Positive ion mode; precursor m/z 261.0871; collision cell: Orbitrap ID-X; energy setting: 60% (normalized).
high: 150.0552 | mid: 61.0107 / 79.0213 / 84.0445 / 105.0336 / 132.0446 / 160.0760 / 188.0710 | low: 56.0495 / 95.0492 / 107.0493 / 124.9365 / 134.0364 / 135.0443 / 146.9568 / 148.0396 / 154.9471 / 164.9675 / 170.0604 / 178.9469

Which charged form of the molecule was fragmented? [M+H]+
From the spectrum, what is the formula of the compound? C13H12N2O4
Top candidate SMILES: O=C1CCC(N2Cc3cc(O)ccc3C2=O)C(=O)N1
